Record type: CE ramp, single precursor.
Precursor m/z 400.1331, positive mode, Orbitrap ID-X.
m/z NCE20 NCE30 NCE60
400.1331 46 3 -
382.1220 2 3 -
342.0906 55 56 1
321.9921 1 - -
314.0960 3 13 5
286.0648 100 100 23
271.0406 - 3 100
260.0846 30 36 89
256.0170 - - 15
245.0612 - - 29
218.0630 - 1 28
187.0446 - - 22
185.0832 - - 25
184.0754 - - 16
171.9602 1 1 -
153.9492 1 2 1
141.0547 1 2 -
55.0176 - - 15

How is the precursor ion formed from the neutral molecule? [M+H]+
Which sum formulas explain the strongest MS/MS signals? 342.0906 C17H16N3O3S+; 314.0960 C16H16N3O2S+; 286.0648 C14H12N3O2S+; 260.0846 C13H14N3OS+; 55.0176 C3H3O+
Based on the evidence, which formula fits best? C20H21N3O4S
2D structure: COc1ccc2[nH]c(C)c(-c3csc(NC(=O)C4CC(=O)OC4(C)C)n3)c2c1
